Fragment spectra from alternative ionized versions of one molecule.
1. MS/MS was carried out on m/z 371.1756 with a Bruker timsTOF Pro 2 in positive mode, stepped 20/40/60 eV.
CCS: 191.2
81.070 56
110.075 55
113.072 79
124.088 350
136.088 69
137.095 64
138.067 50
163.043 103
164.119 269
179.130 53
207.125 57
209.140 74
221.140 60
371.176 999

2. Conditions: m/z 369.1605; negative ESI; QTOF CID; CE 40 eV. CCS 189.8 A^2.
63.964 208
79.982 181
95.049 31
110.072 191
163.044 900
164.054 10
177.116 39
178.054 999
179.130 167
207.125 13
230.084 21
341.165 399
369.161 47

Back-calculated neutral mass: 370.1683 from 371.1756 as [M+H]+, 370.1678 from 369.1605 as [M-H]-.
- Best-fit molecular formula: C16H26N4O4S
- Product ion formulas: from the [M-H]- precursor, 341.165 C15H25N4O3S-, 178.054 C6H12NO3S-, 163.044 C6H11O3S-, 110.072 C5H8N3-, 63.964 O2S-
- Structure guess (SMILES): Cc1cc(N2CCCC(NS(=O)(=O)CC3CCOCC3)C2=O)n(C)n1
